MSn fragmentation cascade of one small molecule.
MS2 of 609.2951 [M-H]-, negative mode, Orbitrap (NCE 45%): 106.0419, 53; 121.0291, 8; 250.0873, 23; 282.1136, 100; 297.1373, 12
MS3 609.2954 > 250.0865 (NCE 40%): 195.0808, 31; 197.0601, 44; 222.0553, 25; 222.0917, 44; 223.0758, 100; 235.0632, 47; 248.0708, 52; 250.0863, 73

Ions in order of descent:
C37H41N2O6- -(C21H29NO4)-> C16H12NO2-
Question: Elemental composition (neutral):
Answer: C37H42N2O6
Question: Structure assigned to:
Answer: Liensinine
Question: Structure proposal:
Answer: COc1cc2c(cc1OC)C(Cc1ccc(O)c(Oc3cc4c(cc3OC)CCN(C)C4Cc3ccc(O)cc3)c1)N(C)CC2
